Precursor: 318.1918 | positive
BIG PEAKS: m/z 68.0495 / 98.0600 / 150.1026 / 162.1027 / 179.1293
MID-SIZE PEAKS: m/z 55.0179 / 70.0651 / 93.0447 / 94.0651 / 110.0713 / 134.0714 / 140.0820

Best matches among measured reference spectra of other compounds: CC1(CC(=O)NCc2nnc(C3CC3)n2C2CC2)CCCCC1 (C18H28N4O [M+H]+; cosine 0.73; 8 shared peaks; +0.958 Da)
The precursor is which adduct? [M+H]+
Elemental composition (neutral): C16H23N5O2
SMILES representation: O=C(CC1CCCC(=O)N1)NCc1nnc(C2CC2)n1C1CC1
Structure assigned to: N-[(4,5-dicyclopropyl-4H-1,2,4-triazol-3-yl)methyl]-2-(6-oxopiperidin-2-yl)acetamide
Which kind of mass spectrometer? Orbitrap ID-X
Which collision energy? NCE 60
